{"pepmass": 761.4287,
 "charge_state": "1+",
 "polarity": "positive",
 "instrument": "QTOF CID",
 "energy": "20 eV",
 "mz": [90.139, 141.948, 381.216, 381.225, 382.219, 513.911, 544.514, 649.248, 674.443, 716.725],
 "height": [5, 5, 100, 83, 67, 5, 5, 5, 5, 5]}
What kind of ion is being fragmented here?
[2M+H]+
Top-ranked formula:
C23H28N2O3
Main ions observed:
381.216 C23H29N2O3+
